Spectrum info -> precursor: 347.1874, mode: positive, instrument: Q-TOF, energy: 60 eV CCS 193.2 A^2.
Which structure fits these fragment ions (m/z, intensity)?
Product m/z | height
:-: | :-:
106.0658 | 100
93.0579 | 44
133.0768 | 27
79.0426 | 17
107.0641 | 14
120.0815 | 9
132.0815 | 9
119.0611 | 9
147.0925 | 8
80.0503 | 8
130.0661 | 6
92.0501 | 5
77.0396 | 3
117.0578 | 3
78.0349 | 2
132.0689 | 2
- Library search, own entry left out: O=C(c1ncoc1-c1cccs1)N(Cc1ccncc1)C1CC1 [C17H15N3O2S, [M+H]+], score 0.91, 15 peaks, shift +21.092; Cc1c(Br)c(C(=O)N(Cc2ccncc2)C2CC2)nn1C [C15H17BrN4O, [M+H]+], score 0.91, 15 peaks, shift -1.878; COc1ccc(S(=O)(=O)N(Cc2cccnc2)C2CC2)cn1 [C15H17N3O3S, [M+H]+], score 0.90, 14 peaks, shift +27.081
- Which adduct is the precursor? [M+H]+
- What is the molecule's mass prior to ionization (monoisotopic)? 346.1794
- Which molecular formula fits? C21H22N4O
- Top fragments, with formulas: 133.0768 C8H9N2+; 106.0658 C7H8N+; 93.0579 C6H7N+
- Hallmark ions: 77.0396 = phenyl
- SMILES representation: N#Cc1ccc(N2CCCC(N(Cc3ccncc3)C3CC3)C2=O)cc1
